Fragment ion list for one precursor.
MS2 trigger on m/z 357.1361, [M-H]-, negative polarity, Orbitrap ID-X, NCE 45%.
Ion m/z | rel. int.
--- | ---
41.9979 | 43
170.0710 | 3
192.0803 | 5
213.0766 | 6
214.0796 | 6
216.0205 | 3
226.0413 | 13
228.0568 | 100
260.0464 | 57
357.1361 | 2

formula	C20H23ClN2O2
smiles	CC(C(=O)NC(CO)C(C)C)c1ccc2c(c1)[nH]c1ccc(Cl)cc12
